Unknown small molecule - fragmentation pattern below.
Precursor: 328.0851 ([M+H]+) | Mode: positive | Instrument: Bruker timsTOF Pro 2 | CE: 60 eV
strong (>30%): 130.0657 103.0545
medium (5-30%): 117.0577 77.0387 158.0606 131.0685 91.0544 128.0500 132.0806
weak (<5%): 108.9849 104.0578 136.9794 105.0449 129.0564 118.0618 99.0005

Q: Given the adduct [M+H]+, what is the neutral mass? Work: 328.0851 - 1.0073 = 327.0778 Da.
Formula: C17H14ClN3O2, +1.1 ppm, RDBE 12 (one of 73 candidates at 10 ppm).
Major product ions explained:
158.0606 C10H8NO+, loss of C7H7ClN2O
130.0657 C9H8N+, loss of C8H7ClN2O2
128.0500 C9H6N+, loss of C8H9ClN2O2
117.0577 C8H7N+, loss of C9H8ClN2O2
77.0387 C6H5+, loss of C11H10ClN3O2; phenyl
Fragment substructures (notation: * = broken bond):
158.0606 *C(=O)c1cccc2c1ccn2C
130.0657 *c1cccc2c1ccn2C
128.0500 *c1cccc2c1ccn2C
117.0577 *c1cccc2c1ccn2*
Solution: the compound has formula C17H14ClN3O2 and SMILES c1cc(NC(=O)c2cccc3c2ccn3C)cc(C(N)=O)c1Cl.
Closely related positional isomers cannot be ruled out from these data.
